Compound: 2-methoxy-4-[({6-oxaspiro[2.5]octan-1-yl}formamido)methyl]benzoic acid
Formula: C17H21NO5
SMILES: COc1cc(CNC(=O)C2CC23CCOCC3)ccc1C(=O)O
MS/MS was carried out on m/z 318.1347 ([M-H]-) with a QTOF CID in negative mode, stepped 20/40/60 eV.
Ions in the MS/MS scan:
**+ (0-5%)** 86.061 102.035 121.064 205.056 318.135
**++ (5-30%)** 81.070 131.058 132.047 134.060 244.137
**+++ (30-100%)** 274.145
CCS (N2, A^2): 184.0
